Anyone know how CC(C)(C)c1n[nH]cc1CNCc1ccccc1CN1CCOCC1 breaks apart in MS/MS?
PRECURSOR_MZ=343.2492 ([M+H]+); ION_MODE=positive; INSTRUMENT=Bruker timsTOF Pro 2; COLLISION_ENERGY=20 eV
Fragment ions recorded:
120.081 3
137.108 86
190.123 33
207.150 100
256.181 2
343.250 68
Collision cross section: 181.8
